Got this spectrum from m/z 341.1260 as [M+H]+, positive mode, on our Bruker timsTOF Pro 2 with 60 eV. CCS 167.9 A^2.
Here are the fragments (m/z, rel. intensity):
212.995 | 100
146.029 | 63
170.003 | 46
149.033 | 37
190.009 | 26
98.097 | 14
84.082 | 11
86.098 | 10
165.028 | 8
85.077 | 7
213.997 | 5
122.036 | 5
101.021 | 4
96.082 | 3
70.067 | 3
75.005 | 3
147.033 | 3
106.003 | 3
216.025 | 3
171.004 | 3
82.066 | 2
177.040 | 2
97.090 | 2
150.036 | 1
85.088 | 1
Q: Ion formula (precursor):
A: C12H20F3N4O2S+
Q: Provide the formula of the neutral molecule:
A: C12H19F3N4O2S
Q: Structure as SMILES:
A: CN1CCN(S(=O)(=O)c2cn(C)nc2C(F)(F)F)C(C)(C)C1
Q: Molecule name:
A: 2,2,4-trimethyl-1-{[1-methyl-3-(trifluoromethyl)-1H-pyrazol-4-yl]sulfonyl}piperazine
